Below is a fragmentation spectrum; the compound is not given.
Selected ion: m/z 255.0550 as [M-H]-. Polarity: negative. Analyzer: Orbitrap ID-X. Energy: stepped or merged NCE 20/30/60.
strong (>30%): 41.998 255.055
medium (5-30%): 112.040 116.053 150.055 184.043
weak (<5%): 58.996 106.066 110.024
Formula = C9H12N4O3S
Groups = amide; thioether
Smiles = O=C(c1n[nH]c(=O)[nH]c1=O)N1CCCSCC1
